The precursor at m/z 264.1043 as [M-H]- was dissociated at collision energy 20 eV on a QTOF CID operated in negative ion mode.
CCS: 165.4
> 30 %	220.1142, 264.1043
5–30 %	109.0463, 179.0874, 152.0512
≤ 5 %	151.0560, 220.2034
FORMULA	C14H16FNO3
SMILES	Cc1cc(C(=O)NC(C)(C(=O)O)C2CC2)ccc1F
